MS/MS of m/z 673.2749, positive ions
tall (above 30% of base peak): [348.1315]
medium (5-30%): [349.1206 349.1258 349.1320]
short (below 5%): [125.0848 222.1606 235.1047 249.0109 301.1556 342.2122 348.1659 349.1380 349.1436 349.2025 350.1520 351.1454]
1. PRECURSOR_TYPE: [2M+Na]+
2. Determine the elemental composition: C18H19N3O3
3. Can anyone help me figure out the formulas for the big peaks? 348.1315 C18H19N3NaO3+
4. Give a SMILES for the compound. COc1ccc(N2CC(C(=O)NCc3ccccn3)CC2=O)cc1
5. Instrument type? Bruker timsTOF Pro 2
6. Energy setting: 60 eV
7. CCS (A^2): 255.7
